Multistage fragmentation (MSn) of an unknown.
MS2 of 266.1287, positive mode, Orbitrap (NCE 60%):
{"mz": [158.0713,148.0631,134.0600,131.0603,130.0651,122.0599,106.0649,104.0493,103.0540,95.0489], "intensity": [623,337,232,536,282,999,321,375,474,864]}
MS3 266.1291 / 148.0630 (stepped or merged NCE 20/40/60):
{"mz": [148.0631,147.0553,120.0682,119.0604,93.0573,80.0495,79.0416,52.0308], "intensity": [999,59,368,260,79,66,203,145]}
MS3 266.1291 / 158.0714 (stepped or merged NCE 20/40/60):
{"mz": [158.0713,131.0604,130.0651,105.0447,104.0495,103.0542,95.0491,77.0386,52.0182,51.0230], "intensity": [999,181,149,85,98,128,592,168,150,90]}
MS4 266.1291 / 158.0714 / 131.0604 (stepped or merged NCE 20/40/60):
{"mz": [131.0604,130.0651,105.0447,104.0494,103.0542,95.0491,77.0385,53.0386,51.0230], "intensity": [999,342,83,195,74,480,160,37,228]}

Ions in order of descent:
C16H16N3O+, minus C7H8O gives C9H8N3+, minus CHN gives C8H7N2+
Q: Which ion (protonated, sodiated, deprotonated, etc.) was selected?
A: [M+H]+
Q: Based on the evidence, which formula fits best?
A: C16H15N3O
Q: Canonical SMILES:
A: COc1ccc(Nc2ccn(-c3ccccc3)n2)cc1
